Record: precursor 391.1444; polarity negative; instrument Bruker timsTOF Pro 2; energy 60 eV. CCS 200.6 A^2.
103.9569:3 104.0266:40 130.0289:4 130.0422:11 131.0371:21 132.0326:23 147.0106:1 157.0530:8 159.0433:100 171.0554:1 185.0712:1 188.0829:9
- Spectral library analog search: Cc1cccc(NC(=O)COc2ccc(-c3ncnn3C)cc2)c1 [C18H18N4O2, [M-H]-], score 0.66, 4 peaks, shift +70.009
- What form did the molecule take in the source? [M-H]-
- What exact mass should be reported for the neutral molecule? 392.1518
- Predicted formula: C18H24N4O4S
- Fragment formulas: 188.0829 C10H10N3O-, 131.0371 C6H3N4-, 130.0422 C7H4N3-, 104.0266 C5H2N3-
- Functional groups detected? amide, sulfone, benzene ring
- Structure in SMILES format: CCOc1ccc(-c2cn(C3CN(C(=O)CS(=O)(=O)C(C)C)C3)nn2)cc1
